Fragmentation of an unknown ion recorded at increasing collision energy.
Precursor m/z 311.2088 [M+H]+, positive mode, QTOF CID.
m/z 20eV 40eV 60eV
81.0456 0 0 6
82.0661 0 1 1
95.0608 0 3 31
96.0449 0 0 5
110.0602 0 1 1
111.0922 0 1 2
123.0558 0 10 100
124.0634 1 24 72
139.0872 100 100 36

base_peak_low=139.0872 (C7H11N2O+); base_peak_high=123.0558 (C6H7N2O+)
Q: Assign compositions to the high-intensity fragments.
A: 139.0872 C7H11N2O+; 124.0634 C6H8N2O+; 123.0558 C6H7N2O+; 95.0608 C5H7N2+
Q: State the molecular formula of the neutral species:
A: C15H26N4O3
Q: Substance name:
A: 2-{3-hydroxy-1-[(5-methoxy-1,3-dimethyl-1H-pyrazol-4-yl)methyl]piperidin-3-yl}-N-methylacetamide
Q: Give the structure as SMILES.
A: CNC(=O)CC1(O)CCCN(Cc2c(C)nn(C)c2OC)C1
